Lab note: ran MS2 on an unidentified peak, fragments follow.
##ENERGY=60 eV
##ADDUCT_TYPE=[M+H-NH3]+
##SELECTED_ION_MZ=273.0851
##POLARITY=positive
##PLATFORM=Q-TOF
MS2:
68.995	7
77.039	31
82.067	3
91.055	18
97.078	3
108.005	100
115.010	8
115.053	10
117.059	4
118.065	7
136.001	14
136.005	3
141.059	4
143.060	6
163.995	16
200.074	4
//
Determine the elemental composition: C12H14F3N3O2. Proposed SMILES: NC1CC(NC(=O)c2coc(C(F)(F)F)n2)C12CCC2.
